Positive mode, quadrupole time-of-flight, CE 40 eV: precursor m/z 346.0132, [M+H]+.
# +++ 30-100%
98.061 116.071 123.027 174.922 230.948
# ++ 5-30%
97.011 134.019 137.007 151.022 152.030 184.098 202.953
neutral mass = 345.0034
fragments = 230.948 C8H8BrOS+; 174.922 C5H4BrS+; 123.027 C7H7S+; 116.071 C5H10NO2+; 98.061 C5H8NO+
formula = C13H16BrNO3S
rdbe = 6
smiles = O=C(O)C1CCN(C(=O)CCCc2ccc(Br)s2)C1
